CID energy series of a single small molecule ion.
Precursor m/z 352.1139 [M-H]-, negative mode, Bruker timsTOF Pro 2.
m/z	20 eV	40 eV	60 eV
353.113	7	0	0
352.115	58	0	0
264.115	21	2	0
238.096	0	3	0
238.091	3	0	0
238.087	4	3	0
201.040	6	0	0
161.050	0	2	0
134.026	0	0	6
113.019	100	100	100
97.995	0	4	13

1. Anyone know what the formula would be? C19H19N3O2S
2. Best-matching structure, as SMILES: CC(Sc1nccn1C)C(=O)Nc1ccc(Oc2ccccc2)cc1
3. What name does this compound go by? 2-[(1-methyl-1H-imidazol-2-yl)sulfanyl]-N-(4-phenoxyphenyl)propanamide
